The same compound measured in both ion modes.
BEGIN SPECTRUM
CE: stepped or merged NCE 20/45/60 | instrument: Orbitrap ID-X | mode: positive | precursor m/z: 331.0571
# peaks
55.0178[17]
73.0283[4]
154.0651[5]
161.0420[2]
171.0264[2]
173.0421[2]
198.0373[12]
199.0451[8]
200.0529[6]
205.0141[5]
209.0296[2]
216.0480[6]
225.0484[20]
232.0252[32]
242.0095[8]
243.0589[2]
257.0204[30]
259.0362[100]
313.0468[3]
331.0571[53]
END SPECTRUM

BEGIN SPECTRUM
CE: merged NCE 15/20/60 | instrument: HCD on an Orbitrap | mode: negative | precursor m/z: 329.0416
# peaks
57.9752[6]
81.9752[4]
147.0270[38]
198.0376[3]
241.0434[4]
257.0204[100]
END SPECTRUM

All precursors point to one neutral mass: 330.0498 from 331.0571 as [M+H]+, 330.0489 from 329.0416 as [M-H]-.
Molecular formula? C16H14N2O2S2. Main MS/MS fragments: from the [M-H]- precursor, 257.0204 C13H9N2S2-. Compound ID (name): TTP 22. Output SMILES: Cc1ccc(-c2csc3ncnc(SCCC(=O)O)c23)cc1.
